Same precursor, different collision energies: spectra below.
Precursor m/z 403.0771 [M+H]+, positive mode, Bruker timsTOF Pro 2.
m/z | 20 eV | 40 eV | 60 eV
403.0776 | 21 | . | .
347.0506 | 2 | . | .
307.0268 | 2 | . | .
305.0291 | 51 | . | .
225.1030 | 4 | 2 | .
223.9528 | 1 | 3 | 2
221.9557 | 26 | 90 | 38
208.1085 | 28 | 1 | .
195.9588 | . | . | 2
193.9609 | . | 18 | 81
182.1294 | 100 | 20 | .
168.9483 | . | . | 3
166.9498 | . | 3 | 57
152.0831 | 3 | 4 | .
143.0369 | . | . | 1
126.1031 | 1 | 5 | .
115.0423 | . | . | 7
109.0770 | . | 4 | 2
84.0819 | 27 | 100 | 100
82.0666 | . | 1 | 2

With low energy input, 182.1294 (C9H16N3O+) is the prominent product ion; with high energy input, 84.0819 (C5H10N+) is.
1. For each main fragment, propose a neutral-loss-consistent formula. 305.0291 C14H14BrN2O+; 221.9557 C9H5BrNO+; 208.1085 C10H14N3O2+; 193.9609 C8H5BrN+; 182.1294 C9H16N3O+; 84.0819 C5H10N+
2. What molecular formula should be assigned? C18H19BrN4O2
3. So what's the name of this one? 3-bromo-2-[2-(5-ethyl-1,2,4-oxadiazol-3-yl)piperidine-1-carbonyl]-1H-indole
4. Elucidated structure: c1cccc2[nH]c(C(=O)N3CCCCC3c3noc(CC)n3)c(Br)c12
